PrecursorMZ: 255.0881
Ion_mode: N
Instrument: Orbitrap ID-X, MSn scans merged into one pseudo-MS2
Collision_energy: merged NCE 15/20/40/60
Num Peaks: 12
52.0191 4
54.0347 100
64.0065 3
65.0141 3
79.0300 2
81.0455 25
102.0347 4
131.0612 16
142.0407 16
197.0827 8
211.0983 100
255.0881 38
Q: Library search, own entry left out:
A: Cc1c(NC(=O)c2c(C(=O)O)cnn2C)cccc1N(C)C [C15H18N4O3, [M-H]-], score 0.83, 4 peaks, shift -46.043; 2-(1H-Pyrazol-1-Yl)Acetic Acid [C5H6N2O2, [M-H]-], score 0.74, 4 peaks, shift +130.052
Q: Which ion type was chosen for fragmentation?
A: [M-H]-
Q: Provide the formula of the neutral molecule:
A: C13H12N4O2
Q: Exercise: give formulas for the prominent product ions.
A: 211.0983 C12H11N4-, 131.0612 C8H7N2-, 81.0455 C4H5N2-
Q: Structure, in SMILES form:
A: Cn1ccc(-c2nc3ccccc3n2CC(=O)O)n1
